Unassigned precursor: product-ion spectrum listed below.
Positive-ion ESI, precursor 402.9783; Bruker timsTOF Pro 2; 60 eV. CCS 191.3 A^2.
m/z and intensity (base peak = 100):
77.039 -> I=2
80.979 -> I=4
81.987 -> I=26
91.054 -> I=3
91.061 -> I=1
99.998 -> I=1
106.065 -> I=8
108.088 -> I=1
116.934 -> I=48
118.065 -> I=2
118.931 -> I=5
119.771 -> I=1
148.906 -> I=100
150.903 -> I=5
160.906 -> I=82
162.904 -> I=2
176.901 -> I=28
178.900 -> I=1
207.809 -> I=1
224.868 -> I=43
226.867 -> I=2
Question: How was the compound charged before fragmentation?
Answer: [M+H]+
Question: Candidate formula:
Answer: C14H15BrN2O3S2
Question: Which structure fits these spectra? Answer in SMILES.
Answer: Cc1ccccc1NC(=O)CN(C)S(=O)(=O)c1ccc(Br)s1
